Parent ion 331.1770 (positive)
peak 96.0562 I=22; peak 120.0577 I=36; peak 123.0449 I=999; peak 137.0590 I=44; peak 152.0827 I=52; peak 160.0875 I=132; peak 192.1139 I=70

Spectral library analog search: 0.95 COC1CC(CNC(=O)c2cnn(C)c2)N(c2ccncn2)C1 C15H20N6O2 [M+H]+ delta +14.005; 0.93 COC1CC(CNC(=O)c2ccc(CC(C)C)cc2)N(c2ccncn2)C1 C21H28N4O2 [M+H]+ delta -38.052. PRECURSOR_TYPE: [M+H]+. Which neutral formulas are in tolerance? C17H22N4O3 (+1.6 ppm), C17H25ClF2N2 (+6.9 ppm), C12H28F2N4S2 (-7.9 ppm); 39 CHNOPSFCl formulas within 10 ppm. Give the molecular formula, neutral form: C17H22N4O3. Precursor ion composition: C17H23N4O3+. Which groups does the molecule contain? amide; methoxy; pyrrolidine; furan; pyrimidine. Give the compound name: N-{[(2R,4R)-4-methoxy-1-(pyrimidin-4-yl)pyrrolidin-2-yl]methyl}-2,4-dimethylfuran-3-carboxamide. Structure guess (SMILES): COC1CC(CNC(=O)c2c(C)coc2C)N(c2ccncn2)C1. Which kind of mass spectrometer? Bruker timsTOF Pro 2. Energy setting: 40 eV. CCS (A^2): 182.2.
